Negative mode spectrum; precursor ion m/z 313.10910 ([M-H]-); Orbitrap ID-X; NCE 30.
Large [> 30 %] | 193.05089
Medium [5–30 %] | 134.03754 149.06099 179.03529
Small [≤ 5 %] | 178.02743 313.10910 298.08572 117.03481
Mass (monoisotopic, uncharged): 314.1154. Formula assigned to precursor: C18H17O5-. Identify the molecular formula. C18H18O5. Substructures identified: ester, phenol, methoxy, benzene ring. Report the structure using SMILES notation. COc1cc(C=CC(=O)OCCc2ccc(O)cc2)ccc1O. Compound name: p-Hydroxyphenethyl trans-ferulate. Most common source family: Apiaceae.
